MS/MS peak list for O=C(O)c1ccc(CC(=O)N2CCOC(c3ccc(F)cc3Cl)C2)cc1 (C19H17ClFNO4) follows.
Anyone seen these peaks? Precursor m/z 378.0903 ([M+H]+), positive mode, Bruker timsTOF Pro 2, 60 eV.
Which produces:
77.0393:13 79.0548:4[C6H7+] 107.0496:100[C7H7O+] 121.0450:3[C8H6F+] 135.0446:59 136.0549:16[C8H7FN+] 137.0634:8[C8H8FN+] 143.0064:14[C7H5ClF+] 146.0529:5[C10H7F+] 148.0561:15[C9H7FN+] 155.0057:3[C8H5ClF+] 157.0215:4[C8H7ClF+] 162.0717:10[C10H9FN+] 171.0254:4 172.0330:4[C8H8ClFN+]
Collision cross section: 191.1
